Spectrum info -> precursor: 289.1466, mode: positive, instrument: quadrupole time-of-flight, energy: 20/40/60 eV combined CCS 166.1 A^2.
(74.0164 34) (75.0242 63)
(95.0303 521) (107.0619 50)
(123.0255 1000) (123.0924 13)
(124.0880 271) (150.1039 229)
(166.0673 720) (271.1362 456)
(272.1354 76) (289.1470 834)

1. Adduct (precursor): [M+H]+
2. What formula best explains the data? C15H17FN4O
3. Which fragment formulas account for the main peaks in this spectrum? 271.1362 C15H16FN4+; 166.0673 C9H9FNO+; 123.0255 C7H4FO+; 95.0303 C6H4F+
4. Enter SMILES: O=C(NCCNc1nc(C)cc(C)n1)c1ccc(F)cc1
